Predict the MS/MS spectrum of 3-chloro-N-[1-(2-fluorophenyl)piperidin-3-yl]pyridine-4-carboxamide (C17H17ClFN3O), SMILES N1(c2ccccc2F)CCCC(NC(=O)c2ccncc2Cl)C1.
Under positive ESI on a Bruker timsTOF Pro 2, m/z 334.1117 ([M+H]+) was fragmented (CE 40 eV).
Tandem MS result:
111.995	4	C5H3ClN+
122.041	19	C7H5FN+
124.057	9	C7H7FN+
136.056	9	C8H7FN+
139.991	23	C6H3ClNO+
148.057	3	C9H7FN+
150.072	23	C9H9FN+
176.088	8	C11H11FN+
178.103	100	C11H13FN+
223.063	8	C11H12ClN2O+
CCS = 180.6
